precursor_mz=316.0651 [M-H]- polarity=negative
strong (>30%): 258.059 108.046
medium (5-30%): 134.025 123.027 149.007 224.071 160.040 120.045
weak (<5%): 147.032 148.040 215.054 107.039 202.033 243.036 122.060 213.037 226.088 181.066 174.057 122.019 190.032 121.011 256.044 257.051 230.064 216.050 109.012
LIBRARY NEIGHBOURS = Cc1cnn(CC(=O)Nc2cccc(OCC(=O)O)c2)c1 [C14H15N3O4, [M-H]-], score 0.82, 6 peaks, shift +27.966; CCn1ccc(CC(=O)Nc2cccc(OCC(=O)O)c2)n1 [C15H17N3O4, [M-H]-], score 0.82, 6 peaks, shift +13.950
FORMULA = C16H15NO4S
FRAGMENTS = 258.059 C14H12NO2S-, 149.007 C8H5OS-, 134.025 C7H4NO2-, 123.027 C7H7S-, 108.046 C6H6NO-
GROUPS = carboxylic acid; amide; benzene ring; thiophene
SMILES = O=C(O)COc1cccc(NC(=O)C2CC2c2ccsc2)c1
INSTRUMENT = Bruker timsTOF Pro 2
COLLISION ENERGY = 40 eV
CCS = 171.6
